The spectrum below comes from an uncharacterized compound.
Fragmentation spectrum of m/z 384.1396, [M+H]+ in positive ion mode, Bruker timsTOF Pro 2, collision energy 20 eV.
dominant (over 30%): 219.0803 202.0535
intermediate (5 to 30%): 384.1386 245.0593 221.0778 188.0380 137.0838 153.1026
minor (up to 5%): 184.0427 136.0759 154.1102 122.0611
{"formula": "C17H22FN3O4S", "smiles": "CNC(=O)C1CCS(=O)(=O)C12CN(C(=O)NCCc1cccc(F)c1)C2", "name": "N2-[2-(3-fluorophenyl)ethyl]-N8-methyl-5,5-dioxo-5lambda6-thia-2-azaspiro[3.4]octane-2,8-dicarboxamide"}
